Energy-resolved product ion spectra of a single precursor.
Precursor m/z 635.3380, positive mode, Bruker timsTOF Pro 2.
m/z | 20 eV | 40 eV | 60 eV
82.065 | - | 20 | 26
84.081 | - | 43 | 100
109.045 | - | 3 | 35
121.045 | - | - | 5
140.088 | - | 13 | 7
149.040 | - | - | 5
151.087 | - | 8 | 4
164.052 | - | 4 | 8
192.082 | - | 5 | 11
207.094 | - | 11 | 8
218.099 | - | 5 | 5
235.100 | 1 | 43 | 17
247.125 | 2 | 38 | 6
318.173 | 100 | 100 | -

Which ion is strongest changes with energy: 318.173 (C16H21FN5O+) at the low end, 84.081 (C5H10N+) at the high end.
- Note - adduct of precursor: [2M+H]+
- Interpreted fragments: 318.173 C16H21FN5O+; 109.045 C7H6F+; 84.081 C5H10N+; 82.065 C5H8N+
- Best-fit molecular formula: C16H20FN5O
- Putative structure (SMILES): CN(Cc1ccccc1F)C(=O)c1cn(C2CCNCC2)nn1
